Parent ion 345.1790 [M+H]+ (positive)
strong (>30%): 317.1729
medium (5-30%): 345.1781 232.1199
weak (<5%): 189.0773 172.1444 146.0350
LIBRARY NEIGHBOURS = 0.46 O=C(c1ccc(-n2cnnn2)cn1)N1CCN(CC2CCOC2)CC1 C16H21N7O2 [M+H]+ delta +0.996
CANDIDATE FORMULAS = C15H20N8O2 (+2.3 ppm), C15H28F3O3P (-3.2 ppm), C13H30FN2O3PS (+5.4 ppm), C10H20F4N8O (+6.1 ppm); 49 CHNOPSFCl formulas within 10 ppm
FORMULA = C15H20N8O2
SMILES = CN(C)CC(=O)N1CCN(C(=O)c2ccc(-n3cnnn3)cn2)CC1
INSTRUMENT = Bruker timsTOF Pro 2
COLLISION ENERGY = 20 eV
CCS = 181.1
